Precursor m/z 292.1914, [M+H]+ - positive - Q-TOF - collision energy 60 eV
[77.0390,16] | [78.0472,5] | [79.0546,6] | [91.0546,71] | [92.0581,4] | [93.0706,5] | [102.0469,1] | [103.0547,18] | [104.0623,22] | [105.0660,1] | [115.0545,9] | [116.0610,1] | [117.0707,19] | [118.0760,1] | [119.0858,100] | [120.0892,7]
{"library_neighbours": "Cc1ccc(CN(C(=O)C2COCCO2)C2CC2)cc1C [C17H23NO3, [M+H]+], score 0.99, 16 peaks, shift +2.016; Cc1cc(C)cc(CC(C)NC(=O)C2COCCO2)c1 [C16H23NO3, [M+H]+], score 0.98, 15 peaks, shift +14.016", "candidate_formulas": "C17H25NO3 (+2.3 ppm), C15H27F2NS (+3.1 ppm), C14H29NO3S (-9.2 ppm); 9 CHNOPSFCl formulas within 10 ppm", "formula": "C17H25NO3", "precursor_ion": "C17H26NO3+", "smiles": "COC(=O)C(O)C1CCN(Cc2ccc(C)c(C)c2)CC1", "name": "methyl 2-{1-[(3,4-dimethylphenyl)methyl]piperidin-4-yl}-2-hydroxyacetate"}
